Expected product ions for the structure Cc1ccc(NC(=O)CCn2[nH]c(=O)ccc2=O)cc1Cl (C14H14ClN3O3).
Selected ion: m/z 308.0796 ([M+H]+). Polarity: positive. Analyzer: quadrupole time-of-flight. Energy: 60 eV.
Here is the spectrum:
80.0120: 4; 85.0393: 4; 106.0662: 13; 107.0737: 79; 113.0350: 100; 125.0165: 12; 125.0351: 4; 142.0420: 13; 154.0425: 7; 160.0766: 5
CCS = 172.2
